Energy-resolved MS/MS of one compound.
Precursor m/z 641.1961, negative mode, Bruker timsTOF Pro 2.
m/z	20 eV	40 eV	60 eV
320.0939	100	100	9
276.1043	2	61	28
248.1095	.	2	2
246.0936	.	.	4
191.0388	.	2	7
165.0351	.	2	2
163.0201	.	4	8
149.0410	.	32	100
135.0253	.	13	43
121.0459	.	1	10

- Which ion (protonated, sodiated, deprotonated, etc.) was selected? [2M-H]-
- Base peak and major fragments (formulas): 320.0939 C16H15FNO5-, 276.1043 C15H15FNO3-, 135.0253 C8H4FO-, 121.0459 C8H6F-
- What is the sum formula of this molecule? C16H16FNO5
- Any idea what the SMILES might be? O=C(O)CN(C(=O)c1cc2cc(F)ccc2o1)C1CCOCC1
